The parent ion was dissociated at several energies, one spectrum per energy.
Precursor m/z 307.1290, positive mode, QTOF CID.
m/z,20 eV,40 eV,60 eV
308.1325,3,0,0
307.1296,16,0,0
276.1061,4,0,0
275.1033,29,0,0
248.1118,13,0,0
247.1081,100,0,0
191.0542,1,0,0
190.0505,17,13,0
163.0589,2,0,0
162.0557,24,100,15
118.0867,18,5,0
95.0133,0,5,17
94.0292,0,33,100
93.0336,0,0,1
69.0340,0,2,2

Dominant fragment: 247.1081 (C13H15N2O3+) at low energy, 94.0292 (C5H4NO+) at high energy.
1. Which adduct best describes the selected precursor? [M+H]+
2. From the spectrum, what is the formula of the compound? C15H18N2O5
3. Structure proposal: CN(C(=O)Cc1nc(-c2ccco2)oc1C)C(C)C(=O)OC
